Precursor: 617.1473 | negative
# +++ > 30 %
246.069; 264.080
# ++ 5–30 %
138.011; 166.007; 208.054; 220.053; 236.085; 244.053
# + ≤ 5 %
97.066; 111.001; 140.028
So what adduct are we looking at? [2M-H]-
How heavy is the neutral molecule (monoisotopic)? 309.0768
Identify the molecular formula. C15H16ClNO4
Note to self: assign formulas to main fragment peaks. 264.080 C14H15ClNO2-; 246.069 C14H13ClNO-; 244.053 C14H11ClNO-; 236.085 C13H15ClNO-; 220.053 C12H11ClNO-; 208.054 C11H11ClNO-; 166.007 C8H5ClNO-; 138.011 C7H5ClN-
Notes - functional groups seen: carboxylic acid; amide; benzene ring; aryl chloride
Report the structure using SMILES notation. C12CCC(O1)C(C(=O)NC(C(=O)O)c1ccc(Cl)cc1)C2
MS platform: Bruker timsTOF Pro 2
Energy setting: 60 eV
Collision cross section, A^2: 244.4
